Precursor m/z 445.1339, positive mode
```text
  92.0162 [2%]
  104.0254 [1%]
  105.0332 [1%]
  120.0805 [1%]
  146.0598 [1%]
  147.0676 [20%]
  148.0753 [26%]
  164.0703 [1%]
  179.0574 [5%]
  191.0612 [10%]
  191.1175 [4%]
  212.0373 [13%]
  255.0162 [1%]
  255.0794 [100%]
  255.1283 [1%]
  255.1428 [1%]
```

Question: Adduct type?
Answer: [M+H]+
Question: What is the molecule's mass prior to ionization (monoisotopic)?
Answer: 444.1268
Question: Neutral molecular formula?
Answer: C21H21FN4O4S
Question: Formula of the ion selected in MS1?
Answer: C21H22FN4O4S+
Question: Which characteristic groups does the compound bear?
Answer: amide, sulfonamide, benzene ring, aryl fluoride
Question: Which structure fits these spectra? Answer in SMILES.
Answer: CN(C)S(=O)(=O)c1ccc(C(=O)NCCOc2ccc(-c3ccc(F)cc3)nn2)cc1
Question: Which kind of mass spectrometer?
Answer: Orbitrap ID-X
Question: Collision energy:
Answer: merged NCE 15/20/60
